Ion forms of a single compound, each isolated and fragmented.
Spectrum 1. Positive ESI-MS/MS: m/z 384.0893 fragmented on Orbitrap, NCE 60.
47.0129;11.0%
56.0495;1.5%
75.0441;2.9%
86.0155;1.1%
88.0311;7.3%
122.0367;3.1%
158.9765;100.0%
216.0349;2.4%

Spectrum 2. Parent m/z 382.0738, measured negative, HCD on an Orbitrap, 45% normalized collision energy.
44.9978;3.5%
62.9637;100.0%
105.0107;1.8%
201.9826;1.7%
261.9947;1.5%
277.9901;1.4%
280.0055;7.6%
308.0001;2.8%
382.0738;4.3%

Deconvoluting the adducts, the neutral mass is 383.0820 from 384.0893 as [M+H]+; 383.0811 from 382.0738 as [M-H]-.
Anyone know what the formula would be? C15H24Cl2NO4P. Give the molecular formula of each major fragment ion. from the [M+H]+ precursor, 158.9765 C7H5Cl2+; 88.0311 C3H7NP+. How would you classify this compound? Halobenzenes. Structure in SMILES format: CCOC(OCC)P(=O)(O)CCCNCc1ccc(Cl)c(Cl)c1.
